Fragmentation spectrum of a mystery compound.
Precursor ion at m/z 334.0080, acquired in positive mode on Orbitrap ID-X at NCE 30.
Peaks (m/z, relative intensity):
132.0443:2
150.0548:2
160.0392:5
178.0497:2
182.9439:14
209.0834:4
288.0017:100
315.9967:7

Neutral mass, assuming [M+H]+: 334.0080 - 1.0073 = 333.0007 Da.
Elemental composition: C15H12BrNO3, +2.0 ppm, RDBE 10.
Assigned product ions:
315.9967 C15H11BrNO2+, loss of water (H2O)
288.0017 C14H11BrNO+, loss of formic acid (or H2O + CO) (CH2O2)
209.0834 C14H11NO+, loss of CH2BrO2
182.9439 C7H4BrO+, loss of C8H9NO2
160.0392 C9H6NO2+, loss of C6H7BrO
Assign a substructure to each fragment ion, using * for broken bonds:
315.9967 *C(=O)Cc1cccc(C(=O)c2ccc(Br)cc2)c1N
288.0017 *Cc1cccc(C(=O)c2ccc(Br)cc2)c1N
209.0834 *Cc1cccc(C(=O)c2ccc(*)cc2)c1N
182.9439 *C(=O)c1ccc(Br)cc1
Compound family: Benzophenones
The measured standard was Bromfenac (C15H12BrNO3), SMILES Nc1c(CC(=O)O)cccc1C(=O)c1ccc(Br)cc1.
